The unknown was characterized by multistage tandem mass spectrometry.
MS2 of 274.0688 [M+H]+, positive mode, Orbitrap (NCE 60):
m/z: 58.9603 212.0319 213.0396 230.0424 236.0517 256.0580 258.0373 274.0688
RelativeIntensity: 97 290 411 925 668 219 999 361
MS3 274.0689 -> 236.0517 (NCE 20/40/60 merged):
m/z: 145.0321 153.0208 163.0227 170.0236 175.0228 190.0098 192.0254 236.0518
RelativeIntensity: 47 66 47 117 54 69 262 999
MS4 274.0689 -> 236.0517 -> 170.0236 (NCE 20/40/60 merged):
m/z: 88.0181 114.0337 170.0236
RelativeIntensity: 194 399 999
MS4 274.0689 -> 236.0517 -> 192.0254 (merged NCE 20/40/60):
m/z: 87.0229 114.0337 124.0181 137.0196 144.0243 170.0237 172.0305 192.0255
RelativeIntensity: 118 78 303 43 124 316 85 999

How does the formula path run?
C12H11F3NO3+ -(FH3O)-> C12H8F2NO2+ -(C2H4F2)-> C10H4NO2+
C12H11F3NO3+ -(FH3O)-> C12H8F2NO2+ -(C2H4O)-> C10H4F2NO+
{"formula": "C12H10F3NO3", "smiles": "FC(F)(F)c1cc(=O)[nH]c2cc(OC)c(OC)cc12"}
